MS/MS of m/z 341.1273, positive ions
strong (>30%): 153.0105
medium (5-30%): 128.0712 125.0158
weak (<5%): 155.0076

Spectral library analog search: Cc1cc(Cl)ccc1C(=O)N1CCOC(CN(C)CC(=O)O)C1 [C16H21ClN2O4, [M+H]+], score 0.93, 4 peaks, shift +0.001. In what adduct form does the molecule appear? [M+H]+. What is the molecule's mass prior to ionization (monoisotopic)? 340.1190. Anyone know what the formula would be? C16H21ClN2O4. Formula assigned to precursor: C16H22ClN2O4+. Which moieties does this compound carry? carboxylic acid, amide, tertiary amine, benzene ring, morpholine, aryl chloride. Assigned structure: Cc1ccc(C(=O)N2CCOC(CN(C)CC(=O)O)C2)c(Cl)c1. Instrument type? Bruker timsTOF Pro 2. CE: 40 eV. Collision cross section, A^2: 174.5.
